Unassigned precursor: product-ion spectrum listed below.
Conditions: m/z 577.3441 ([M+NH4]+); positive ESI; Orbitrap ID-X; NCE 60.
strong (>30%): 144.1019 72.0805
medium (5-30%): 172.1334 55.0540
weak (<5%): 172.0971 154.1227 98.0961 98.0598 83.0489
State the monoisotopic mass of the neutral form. 559.3105. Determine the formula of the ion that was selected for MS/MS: C26H49N4O10+. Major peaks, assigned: 172.1334 C9H18NO2+; 172.0971 C8H14NO3+; 144.1019 C7H14NO2+; 72.0805 C4H10N+; 55.0540 C4H7+. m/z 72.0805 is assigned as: C4H10N+. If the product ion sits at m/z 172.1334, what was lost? C17H31N3O8. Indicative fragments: 72.0805 = valine immonium. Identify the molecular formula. C26H45N3O10. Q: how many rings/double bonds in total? 6. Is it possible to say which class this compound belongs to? Depsipeptides. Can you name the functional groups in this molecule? carboxylic acid, ester, amide, alcohol. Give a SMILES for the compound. CC(O)C(=O)NC(C(=O)OC(C(=O)NC(C(=O)OC(C)C(=O)NC(C(=O)O)C(C)C)C(C)C)C(C)C)C(C)C.
